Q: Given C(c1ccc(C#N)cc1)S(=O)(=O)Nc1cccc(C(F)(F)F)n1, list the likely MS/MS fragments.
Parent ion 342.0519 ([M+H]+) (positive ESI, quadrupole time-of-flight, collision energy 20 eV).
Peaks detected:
Mass  Relative intensity  annotation
116.0500  100  C8H6N+
278.0906  44
208.9994  22  C6H4F3N2OS+
342.0521  14  C14H11F3N3O2S+
Collision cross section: 163.0
